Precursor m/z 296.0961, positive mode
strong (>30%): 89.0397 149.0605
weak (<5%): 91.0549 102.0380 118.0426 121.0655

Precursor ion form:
[M+H]+
Which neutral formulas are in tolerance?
C14H17NO4S (+3.4 ppm), C17H14ClN3 (+4.1 ppm), C12H19F2NOS2 (+4.1 ppm), C15H10FN5O (+6.4 ppm), C9H17F4NO3S (+7.8 ppm); 36 CHNOPSFCl formulas within 10 ppm
State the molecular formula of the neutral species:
C14H17NO4S
Note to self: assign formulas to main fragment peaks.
149.0605 C9H9O2+; 89.0397 C7H5+
2D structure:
COCc1ccc(C(=O)NC2(C(=O)O)CCSC2)cc1
Compound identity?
3-[4-(methoxymethyl)benzamido]thiolane-3-carboxylic acid
Which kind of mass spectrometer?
Bruker timsTOF Pro 2
Collision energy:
stepped 20/40/60 eV
